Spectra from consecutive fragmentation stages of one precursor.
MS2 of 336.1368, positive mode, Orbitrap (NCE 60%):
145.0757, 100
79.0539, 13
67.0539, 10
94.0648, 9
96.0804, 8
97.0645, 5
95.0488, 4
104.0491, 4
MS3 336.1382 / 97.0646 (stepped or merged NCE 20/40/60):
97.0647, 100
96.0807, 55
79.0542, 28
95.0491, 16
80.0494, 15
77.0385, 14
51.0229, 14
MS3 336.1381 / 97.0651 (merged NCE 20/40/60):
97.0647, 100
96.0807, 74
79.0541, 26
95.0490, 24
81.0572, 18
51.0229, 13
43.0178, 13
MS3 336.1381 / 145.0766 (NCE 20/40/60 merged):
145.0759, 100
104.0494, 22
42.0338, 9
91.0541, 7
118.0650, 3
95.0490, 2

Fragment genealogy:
C16H22N3O3S+, minus C10H13N3O2S gives C6H9O+
C16H22N3O3S+, minus C10H13N3O2S gives C6H9O+
C16H22N3O3S+, minus C7H13NO3S gives C9H9N2+
{"adduct": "[M+H]+", "formula": "C16H21N3O3S", "smiles": "C1C(Cn2ccnc2-c2ccccc2)CC(NS(C)(=O)=O)C1O"}
